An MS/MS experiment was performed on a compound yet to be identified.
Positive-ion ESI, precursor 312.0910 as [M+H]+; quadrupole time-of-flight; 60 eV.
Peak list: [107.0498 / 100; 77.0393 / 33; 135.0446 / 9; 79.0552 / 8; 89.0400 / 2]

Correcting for [M+H]+, the parent compound comes out at 312.0910 - 1.0073 = 311.0837 Da.
My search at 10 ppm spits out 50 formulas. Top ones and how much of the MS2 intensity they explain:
C15H13N5OS -1.1 ppm, 100%
C9H12F3N5O4 -1.3 ppm, 100%
C14H17NO5S +3.1 ppm, 100%
Fragment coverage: C14H17NO5S equals C15H13N5OS. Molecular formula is C14H17NO5S (+3.1 ppm, RDBE 7).
Explaining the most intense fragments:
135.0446 C8H7O2+, loss of C6H11NO3S
107.0498 C7H7O+, loss of C7H11NO4S
79.0552 C6H7+, loss of C8H11NO5S
77.0393 C6H5+, loss of C8H13NO5S; phenyl
Substructures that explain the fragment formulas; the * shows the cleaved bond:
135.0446 *Cc1ccc(C(=O)O)cc1
107.0498 *C(=O)c1ccc(*)cc1
79.0552 *c1ccc(*)cc1
77.0393 *c1ccc(*)cc1
The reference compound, OC(=O)c1ccc(CN(C)C(=O)C2CCCS2(=O)=O)cc1, has the formula C14H17NO5S.
